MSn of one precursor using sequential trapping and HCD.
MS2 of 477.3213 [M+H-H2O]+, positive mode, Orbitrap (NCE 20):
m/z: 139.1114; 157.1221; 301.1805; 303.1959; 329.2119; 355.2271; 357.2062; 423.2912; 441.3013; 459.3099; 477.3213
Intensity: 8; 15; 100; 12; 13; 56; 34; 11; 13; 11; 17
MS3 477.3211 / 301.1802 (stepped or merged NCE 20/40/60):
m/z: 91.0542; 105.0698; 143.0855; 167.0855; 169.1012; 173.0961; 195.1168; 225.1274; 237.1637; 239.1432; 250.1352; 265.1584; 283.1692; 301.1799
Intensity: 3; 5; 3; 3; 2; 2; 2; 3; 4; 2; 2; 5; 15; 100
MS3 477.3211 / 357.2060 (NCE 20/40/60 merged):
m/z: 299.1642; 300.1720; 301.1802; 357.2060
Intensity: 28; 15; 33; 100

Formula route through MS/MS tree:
C28H45O6+, minus C9H20O3 gives C19H25O3+
C28H45O6+, minus C6H16O2 gives C22H29O4+
Deduce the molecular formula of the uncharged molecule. C28H46O7. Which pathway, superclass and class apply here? Terpenoids / Steroids / Ecdysteroids. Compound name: Panuosterone. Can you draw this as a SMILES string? C(C)(O)(C(O)CC(C)(O)C(C)C)C1CCC2(O)C3=CC(=O)C4CC(O)C(O)CC4(C)C3CCC12C. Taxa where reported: Tapinella panuoides.
